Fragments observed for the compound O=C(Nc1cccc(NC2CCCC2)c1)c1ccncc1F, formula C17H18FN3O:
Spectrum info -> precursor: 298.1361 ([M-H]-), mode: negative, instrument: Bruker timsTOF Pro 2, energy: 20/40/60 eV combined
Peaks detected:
76.020 9
96.026 52
133.041 8
199.087 3
201.103 100
298.136 46
CCS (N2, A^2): 178.6
